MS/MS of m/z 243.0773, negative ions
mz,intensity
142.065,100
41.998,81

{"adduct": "[M-H]-", "candidate_formulas": "C13H12N2O3 (-0.9 ppm), C9H16F3O2P (+2.4 ppm), C7H13N6O2P (+3.3 ppm), C7H18Cl2N4O (-4.9 ppm); 11 CHNOPSFCl formulas within 5 ppm", "formula": "C13H12N2O3", "fragments": "41.998 CNO-", "smiles": "c1cccc2c(C)cc(C(=O)NCC(=O)O)nc12", "instrument": "Orbitrap ID-X", "collision_energy": "NCE 60"}
